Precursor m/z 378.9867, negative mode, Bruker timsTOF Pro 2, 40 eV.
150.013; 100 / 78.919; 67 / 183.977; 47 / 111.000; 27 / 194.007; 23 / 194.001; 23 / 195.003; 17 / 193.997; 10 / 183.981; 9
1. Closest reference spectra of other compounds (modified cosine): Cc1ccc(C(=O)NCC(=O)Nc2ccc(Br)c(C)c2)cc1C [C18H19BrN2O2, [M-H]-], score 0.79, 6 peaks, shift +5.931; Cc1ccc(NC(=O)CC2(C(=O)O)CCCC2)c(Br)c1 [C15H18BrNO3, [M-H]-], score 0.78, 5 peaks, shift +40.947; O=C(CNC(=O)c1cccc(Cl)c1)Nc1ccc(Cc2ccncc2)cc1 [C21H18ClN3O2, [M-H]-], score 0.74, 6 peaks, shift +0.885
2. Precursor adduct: [M-H]-
3. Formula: C16H14BrClN2O2
4. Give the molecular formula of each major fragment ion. 183.977 C7H7BrN-, 150.013 C8H5ClN-, 78.919 Br-
5. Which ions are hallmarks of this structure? 78.919 = bromide
6. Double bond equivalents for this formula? 10
7. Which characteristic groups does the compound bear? amide, benzene ring, aryl chloride, aryl bromide
8. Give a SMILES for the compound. c1(C)cc(Br)ccc1NC(=O)CNC(=O)c1ccc(Cl)cc1
